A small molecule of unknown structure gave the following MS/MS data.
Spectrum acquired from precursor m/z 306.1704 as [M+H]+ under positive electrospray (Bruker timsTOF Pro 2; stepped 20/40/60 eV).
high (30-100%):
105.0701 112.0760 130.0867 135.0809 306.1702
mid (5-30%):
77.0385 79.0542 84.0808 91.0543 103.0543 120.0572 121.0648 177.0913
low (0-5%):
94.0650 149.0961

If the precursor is [M+H]+, then M = 306.1704 - 1.0073 = 305.1631 Da.
10 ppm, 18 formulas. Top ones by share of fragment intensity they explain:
C10H23N7O2S -0.9 ppm, 96%
C17H23NO4 +1.4 ppm, 100%
C11H24N5O3P +4.7 ppm, 94%
C10H20FN7O3 +6.4 ppm, 96%
C15H22F3NO2 +9.4 ppm, 94%
Chosen: C17H23NO4. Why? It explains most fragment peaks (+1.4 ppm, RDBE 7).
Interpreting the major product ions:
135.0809 C9H11O+, loss of C8H13NO3
130.0867 C6H12NO2+, loss of C11H12O2
112.0760 C6H10NO+, loss of C11H14O3
105.0701 C8H9+, loss of C9H15NO4
103.0543 C8H7+, loss of C9H17NO4
84.0808 C5H10N+, loss of C12H14O4; tetrahydropyridinium (piperidine type)
79.0542 C6H7+, loss of C11H17NO4
Putative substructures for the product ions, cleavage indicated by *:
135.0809 *C(C)c1cccc(OC)c1
130.0867 *N1CCC(C(=O)O)CC1
105.0701 *c1cccc(C(*)C)c1
103.0543 *c1cccc(C(*)C)c1
Result: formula C17H23NO4, SMILES COc1cccc(C(C)CC(=O)N2CCC(C(=O)O)CC2)c1
